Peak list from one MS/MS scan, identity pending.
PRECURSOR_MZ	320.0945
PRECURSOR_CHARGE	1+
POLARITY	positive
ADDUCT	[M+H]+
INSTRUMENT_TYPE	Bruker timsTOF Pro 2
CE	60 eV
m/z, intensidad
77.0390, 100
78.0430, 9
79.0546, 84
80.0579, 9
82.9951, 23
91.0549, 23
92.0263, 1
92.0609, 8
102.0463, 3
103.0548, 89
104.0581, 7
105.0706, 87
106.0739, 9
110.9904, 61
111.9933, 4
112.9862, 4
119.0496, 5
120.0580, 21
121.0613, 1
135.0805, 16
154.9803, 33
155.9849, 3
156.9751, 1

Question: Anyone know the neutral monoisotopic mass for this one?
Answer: 319.0878
Question: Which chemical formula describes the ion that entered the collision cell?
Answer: C16H18NO4S+
Question: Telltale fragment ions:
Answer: 91.0549 = benzyl/tropylium; 77.0390 = phenyl
Question: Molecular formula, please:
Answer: C16H17NO4S
Question: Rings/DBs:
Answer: 9
Question: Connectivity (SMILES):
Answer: COc1ccccc1CCN(C)C(=O)c1ccc(C(=O)O)s1
